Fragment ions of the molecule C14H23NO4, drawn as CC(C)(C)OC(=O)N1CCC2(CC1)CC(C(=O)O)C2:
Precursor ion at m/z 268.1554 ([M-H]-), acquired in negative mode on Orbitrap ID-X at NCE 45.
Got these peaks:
peak_mz,norm. int.,assignment
166.0863,25,C9H12NO2-
168.1020,100,C9H14NO2-
212.0919,10,C10H14NO4-
268.1548,6,C14H22NO4-
